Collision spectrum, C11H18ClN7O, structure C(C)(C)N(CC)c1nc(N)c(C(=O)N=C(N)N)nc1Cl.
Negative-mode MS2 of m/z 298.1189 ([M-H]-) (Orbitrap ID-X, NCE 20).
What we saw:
256.0961(1.00)
41.9981(0.09)
41.0141(0.06)
298.1185(0.05)
238.0857(0.03)
